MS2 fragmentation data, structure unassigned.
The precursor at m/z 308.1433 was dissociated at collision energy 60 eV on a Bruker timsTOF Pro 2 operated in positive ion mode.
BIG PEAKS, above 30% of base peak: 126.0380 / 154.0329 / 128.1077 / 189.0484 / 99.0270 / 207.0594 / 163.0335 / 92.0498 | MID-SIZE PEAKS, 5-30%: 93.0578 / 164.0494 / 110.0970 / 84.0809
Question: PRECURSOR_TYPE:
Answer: [M+H]+
Question: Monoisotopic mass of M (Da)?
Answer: 307.1354
Question: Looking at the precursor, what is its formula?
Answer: C15H22N3O2S+
Question: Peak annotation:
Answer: 207.0594 C10H11N2OS+; 189.0484 C10H9N2S+; 128.1077 C7H14NO+
Question: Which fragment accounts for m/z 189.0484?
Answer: C10H9N2S+
Question: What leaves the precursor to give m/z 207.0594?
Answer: C5H11NO
Question: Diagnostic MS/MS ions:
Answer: 84.0809 = tetrahydropyridinium (piperidine type)
Question: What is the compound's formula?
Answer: C15H21N3O2S
Question: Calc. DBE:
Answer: 7
Question: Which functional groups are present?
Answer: alcohol; tertiary amine; piperidine; thiophene; pyrimidine
Question: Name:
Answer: 2-[1-(3-hydroxypiperidin-1-yl)ethyl]-5,6-dimethyl-3H,4H-thieno[2,3-d]pyrimidin-4-one
Question: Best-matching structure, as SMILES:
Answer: Cc1sc2nc(C(C)N3CCCC(O)C3)[nH]c(=O)c2c1C
